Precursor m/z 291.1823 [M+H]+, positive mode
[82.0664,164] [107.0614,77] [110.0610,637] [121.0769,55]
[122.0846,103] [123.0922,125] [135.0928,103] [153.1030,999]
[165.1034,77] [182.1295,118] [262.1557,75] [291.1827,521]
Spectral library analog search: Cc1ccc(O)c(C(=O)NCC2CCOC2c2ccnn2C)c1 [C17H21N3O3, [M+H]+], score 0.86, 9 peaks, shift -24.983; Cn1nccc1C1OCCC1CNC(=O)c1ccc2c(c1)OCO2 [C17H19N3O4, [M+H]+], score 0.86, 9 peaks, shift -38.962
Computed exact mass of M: 290.1743
Give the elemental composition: C15H22N4O2
What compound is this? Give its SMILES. CCc1ncc(CNCC2CCOC2c2nccn2C)o1
Instrument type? Bruker timsTOF Pro 2
Which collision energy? 20/40/60 eV combined
CCS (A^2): 167.6
